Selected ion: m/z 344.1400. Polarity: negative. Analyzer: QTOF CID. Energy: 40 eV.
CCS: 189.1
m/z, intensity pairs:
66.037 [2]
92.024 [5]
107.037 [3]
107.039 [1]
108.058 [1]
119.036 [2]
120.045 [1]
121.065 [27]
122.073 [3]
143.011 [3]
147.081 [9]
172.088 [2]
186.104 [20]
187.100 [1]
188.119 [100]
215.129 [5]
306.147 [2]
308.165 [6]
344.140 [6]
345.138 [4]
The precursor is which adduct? [M-H]-. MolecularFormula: C16H20ClN7. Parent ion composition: C16H19ClN7-. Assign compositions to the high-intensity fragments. 308.165 C16H18N7-, 188.119 C11H14N3-, 186.104 C11H12N3-, 121.065 C6H7N3-, 92.024 C4H2N3-. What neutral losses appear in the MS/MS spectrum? ClH (hydrogen chloride) to 308.165. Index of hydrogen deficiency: 10. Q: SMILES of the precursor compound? Nc1ncnc(N2CC(c3nc(C4CC4)n[nH]3)C(C3CC3)C2)c1Cl. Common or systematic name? 5-chloro-6-[(3R,4R)-3-cyclopropyl-4-(3-cyclopropyl-1H-1,2,4-triazol-5-yl)pyrrolidin-1-yl]pyrimidin-4-amine.
